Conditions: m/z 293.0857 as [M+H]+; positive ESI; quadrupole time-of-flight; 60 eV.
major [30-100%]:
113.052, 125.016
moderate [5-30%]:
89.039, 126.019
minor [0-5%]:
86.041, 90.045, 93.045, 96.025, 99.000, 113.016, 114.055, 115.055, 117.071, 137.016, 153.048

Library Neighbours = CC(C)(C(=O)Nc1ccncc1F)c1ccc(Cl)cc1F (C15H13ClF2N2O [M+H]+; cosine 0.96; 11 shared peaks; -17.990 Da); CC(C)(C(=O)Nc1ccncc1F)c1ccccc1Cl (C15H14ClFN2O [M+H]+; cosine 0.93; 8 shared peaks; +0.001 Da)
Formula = C15H14ClFN2O
Precursor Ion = C15H15ClFN2O+
Groups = amide, benzene ring, pyridine, aryl fluoride, aryl chloride
Name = 2-(4-chlorophenyl)-N-(3-fluoropyridin-4-yl)-2-methylpropanamide
Smiles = CC(C)(C(=O)Nc1ccncc1F)c1ccc(Cl)cc1
